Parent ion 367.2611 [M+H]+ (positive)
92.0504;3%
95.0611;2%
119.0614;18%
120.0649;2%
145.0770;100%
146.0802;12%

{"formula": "C21H30N6", "fragments": "145.0770 C9H9N2+; 119.0614 C7H7N2+", "groups": "tertiary amine; pyridine; piperidine; imidazole; pyrazole", "smiles": "Cc1ccc2nc(CN(C)CC3CCCN(C)C3c3cnn(C)c3)cn2c1", "instrument": "Bruker timsTOF Pro 2", "collision_energy": "60 eV", "ccs": "189.5"}
